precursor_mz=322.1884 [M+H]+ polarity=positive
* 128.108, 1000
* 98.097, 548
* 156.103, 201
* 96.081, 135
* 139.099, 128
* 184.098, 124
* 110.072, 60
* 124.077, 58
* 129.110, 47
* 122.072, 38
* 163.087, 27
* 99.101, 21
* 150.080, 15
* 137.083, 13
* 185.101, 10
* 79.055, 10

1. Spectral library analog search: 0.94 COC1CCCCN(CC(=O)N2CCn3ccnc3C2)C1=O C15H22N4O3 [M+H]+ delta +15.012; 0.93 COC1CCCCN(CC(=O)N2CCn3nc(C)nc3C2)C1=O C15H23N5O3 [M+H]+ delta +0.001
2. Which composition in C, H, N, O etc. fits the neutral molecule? C15H23N5O3
3. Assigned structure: COC1CCCCN(CC(=O)NCc2nncn2C2CC2)C1=O
4. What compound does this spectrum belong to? N-[(4-cyclopropyl-4H-1,2,4-triazol-3-yl)methyl]-2-(3-methoxy-2-oxoazepan-1-yl)acetamide
5. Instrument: Bruker timsTOF Pro 2
6. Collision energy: 40 eV
7. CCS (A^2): 173.4
